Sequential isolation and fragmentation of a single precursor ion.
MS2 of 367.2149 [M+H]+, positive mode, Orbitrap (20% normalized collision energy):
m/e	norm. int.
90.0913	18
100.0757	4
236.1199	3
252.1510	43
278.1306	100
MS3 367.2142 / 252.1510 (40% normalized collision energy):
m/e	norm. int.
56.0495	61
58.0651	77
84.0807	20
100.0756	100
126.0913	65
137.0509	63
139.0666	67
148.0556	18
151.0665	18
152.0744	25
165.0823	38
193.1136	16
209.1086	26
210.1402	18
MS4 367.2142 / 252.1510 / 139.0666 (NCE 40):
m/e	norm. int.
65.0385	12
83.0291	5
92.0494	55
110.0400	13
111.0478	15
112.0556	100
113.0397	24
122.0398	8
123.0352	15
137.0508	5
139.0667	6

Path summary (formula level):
C18H28FN4O3+, minus C5H9NO2 gives C13H19FN3O+, minus C6H11NO gives C7H8FN2+
Give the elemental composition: C18H27FN4O3
In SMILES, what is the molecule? CC(=O)N1CCCN(c2ccc(F)cc2NC(=O)NC(C)(C)CO)CC1
